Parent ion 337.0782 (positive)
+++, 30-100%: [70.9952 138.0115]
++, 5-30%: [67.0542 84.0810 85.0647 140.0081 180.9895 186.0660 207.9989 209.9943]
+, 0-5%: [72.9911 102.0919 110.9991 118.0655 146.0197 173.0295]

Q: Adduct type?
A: [M+H]+
Q: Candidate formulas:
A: C12H18FN2O4PS (+0.1 ppm), C16H17ClN2O2S (+3.0 ppm), C14H8N8O3 (-3.0 ppm), C15H19Cl2FO3 (+4.2 ppm), C18H15ClF2O2 (-5.8 ppm); 110 CHNOPSFCl formulas within 10 ppm
Q: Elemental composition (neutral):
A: C16H17ClN2O2S
Q: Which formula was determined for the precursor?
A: C16H18ClN2O2S+
Q: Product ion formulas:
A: 207.9989 C10H7ClNS+, 102.0919 C5H12NO+, 85.0647 C5H9O+, 84.0810 C5H10N+, 67.0542 C5H7+
Q: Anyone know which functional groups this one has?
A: amide, benzene ring, thiazole, aryl chloride
Q: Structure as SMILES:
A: O=C(Cc1csc(-c2ccc(Cl)cc2)n1)NCC1CCCO1
Q: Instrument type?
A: Bruker timsTOF Pro 2
Q: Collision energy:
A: 60 eV
Q: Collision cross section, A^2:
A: 183.6
